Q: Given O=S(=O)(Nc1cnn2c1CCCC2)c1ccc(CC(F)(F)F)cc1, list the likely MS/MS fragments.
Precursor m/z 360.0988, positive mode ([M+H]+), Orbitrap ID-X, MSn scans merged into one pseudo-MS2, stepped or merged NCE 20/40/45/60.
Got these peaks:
peak_mz	Int.	Annotation
54.034	73.2
55.054	34.7	C4H7+
82.065	47.1
83.073	70.7
110.084	100.0	C6H10N2+
136.087	69.1	C7H10N3+
137.095	81.3	C7H11N3+
360.098	95.7	C15H17F3N3O2S+
